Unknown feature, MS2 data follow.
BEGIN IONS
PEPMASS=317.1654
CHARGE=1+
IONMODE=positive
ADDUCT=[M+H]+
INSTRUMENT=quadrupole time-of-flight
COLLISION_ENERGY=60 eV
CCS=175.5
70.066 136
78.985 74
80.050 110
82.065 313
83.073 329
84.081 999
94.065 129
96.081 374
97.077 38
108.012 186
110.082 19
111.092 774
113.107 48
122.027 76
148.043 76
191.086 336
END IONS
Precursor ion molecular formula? C13H25N4O3S+. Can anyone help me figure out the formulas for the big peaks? 111.092 C6H11N2+; 96.081 C6H10N+; 84.081 C5H10N+. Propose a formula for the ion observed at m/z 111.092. C6H11N2+. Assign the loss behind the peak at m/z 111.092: C7H14N2O3S. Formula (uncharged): C13H24N4O3S. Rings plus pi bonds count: 4. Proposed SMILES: CC(C)(C)c1nc(CN2CCCC(NS(C)(=O)=O)C2)no1.
